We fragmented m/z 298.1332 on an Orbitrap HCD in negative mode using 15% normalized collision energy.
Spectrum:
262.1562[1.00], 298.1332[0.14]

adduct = [M+Cl]-
formula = C14H21N3O2
precursor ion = C14H21ClN3O2-
fragments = 262.1562 C14H20N3O2-
smiles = CC(C)(C)c1ncc(NC(=O)C2CCOCC2)cn1
